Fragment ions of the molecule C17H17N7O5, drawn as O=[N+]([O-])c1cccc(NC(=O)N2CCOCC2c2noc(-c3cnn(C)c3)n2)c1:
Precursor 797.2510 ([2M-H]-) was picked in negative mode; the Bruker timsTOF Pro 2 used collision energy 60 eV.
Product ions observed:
149.047 100
124.051 16
234.100 13
109.041 4
179.057 2
CCS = 261.2
